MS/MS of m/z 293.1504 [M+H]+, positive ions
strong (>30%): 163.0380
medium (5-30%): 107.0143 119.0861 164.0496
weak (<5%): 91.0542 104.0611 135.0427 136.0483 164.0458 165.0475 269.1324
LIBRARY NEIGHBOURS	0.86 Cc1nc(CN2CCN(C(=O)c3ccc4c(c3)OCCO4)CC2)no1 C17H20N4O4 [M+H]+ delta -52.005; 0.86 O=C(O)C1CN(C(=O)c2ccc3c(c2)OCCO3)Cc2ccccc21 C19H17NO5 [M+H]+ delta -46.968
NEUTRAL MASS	292.1423
FORMULA	C15H20N2O4
SMILES	CCN(C)C(=O)C(C)NC(=O)c1ccc2c(c1)OCCO2
NAME	2-[(2,3-dihydro-1,4-benzodioxin-6-yl)formamido]-N-ethyl-N-methylpropanamide
INSTRUMENT	Bruker timsTOF Pro 2
COLLISION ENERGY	40 eV
CCS	241.2
